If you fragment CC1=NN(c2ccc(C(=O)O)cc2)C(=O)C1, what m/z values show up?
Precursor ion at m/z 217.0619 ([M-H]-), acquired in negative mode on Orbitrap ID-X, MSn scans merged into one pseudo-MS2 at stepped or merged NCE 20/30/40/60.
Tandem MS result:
>30%:
173.072 [C10H9N2O-] / 217.061 [C11H9N2O3-]
5-30%:
41.003 [C2HO-] / 65.998 [C3NO-] / 92.050 [C6H6N-]
<5%:
41.998 [CNO-] / 52.019 [C3H2N-] / 96.033 [C4H4N2O-] / 156.045 [C10H6NO-] / 157.040 [C9H5N2O-]
